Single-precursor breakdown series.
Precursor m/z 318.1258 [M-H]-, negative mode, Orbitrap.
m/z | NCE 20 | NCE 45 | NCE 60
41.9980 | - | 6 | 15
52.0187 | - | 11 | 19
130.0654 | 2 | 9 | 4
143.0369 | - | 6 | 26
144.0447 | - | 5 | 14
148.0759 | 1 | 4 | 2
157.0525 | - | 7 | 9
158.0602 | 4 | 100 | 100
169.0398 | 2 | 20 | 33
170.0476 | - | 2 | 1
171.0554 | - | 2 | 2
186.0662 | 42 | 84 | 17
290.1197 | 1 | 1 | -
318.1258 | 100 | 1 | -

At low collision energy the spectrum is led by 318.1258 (C19H16N3O2-); at high energy, 158.0602 (C10H8NO-) takes over.
Which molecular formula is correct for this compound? C19H17N3O2. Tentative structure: O=C(CCc1ccccc1)NN=Cc1ccc2cccc(O)c2n1. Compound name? N'-((8-Hydroxy-2-quinolinyl)methylene)-3-phenylpropanohydrazide.
